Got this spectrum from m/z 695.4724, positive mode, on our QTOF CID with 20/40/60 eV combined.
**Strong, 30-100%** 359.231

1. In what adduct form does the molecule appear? [2M+Na]+
2. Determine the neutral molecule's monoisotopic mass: 336.2413
3. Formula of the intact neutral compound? C19H32N2O3
4. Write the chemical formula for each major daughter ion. 359.231 C19H32N2NaO3+
